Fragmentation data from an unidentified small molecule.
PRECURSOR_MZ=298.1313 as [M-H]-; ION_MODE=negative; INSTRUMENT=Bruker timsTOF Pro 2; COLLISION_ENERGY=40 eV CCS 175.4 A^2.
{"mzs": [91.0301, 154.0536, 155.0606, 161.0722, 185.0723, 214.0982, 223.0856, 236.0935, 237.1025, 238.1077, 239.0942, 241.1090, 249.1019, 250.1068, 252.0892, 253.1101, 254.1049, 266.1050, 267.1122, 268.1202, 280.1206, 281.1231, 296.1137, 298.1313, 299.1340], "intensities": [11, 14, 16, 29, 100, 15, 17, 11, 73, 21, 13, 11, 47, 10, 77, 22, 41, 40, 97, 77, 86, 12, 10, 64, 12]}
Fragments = 280.1206 C15H14N5O-, 268.1202 C14H14N5O-, 267.1122 C14H13N5O-, 252.0892 C13H10N5O-, 249.1019 C14H11N5-
Neutral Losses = H2O (water) to 280.1206; CH2O (formaldehyde) to 268.1202
Formula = C15H17N5O2
Groups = alcohol; methoxy; aniline nitrogen; benzene ring; pyrazole; pyrimidine
Smiles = COCc1cccc(Nc2ncnc3c2cnn3CCO)c1
